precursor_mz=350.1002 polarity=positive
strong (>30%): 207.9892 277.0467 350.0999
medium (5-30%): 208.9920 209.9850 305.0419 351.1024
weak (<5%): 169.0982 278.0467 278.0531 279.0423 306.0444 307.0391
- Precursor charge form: [M+H]+
- Neutral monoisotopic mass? 349.0919
- Which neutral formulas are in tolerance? C13H12FN7O4 (-1.6 ppm), C10H21FNO9P (-2.5 ppm), C16H19N3O2S2 (+3.0 ppm); 95 CHNOPSFCl formulas within 10 ppm
- Which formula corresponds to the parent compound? C16H19N3O2S2
- What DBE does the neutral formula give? 9
- Predicted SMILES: Cc1nc(-c2cccs2)sc1C(=O)N1CCCC1C(=O)N(C)C
- Instrument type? Bruker timsTOF Pro 2
- Collision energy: 20 eV
- Collision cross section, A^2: 183.2
